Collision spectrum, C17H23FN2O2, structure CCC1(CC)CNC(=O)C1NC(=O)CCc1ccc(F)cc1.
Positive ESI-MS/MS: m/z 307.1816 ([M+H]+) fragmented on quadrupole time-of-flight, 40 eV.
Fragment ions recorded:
above 30% of base peak: 100.1127 [C6H14N+] | 5-30%: 109.0455 [C7H6F+], 123.0613 [C8H8F+], 140.1081 [C8H14NO+], 157.1343 [C8H17N2O+] | below 5%: 97.1018 [C7H13+], 103.0549, 111.0922 [C6H11N2+], 129.1396 [C7H17N2+], 139.1239 [C8H15N2+]
